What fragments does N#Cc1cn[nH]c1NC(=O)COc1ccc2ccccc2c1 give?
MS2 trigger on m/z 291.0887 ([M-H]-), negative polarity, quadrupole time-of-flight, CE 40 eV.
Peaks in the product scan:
[143.0506, 1.00],[107.0367, 0.48],[133.0159, 0.45],[147.0317, 0.29],[90.0102, 0.14],[233.0845, 0.11],[119.0359, 0.06],[117.0202, 0.06]
